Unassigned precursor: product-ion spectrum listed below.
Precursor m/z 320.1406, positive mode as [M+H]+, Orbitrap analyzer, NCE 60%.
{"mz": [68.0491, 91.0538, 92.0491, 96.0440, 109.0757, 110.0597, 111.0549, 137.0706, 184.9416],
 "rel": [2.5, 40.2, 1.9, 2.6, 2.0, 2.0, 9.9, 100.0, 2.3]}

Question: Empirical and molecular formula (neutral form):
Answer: C16H18FN3O3
Question: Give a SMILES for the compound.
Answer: Cc1ccc(=O)n(C(C)C(=O)NCCOc2ccc(F)cc2)n1
